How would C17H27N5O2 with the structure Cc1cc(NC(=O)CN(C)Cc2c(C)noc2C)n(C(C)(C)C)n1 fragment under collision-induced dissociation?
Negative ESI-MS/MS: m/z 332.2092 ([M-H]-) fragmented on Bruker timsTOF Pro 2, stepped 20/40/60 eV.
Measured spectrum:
96.057 59 C4H6N3-
122.036 10 C5H4N3O-
167.094 70 C7H11N4O-
223.157 83 C11H19N4O-
276.147 4 C13H18N5O2-
332.210 100 C17H26N5O2-
Ion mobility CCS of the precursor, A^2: 188.5
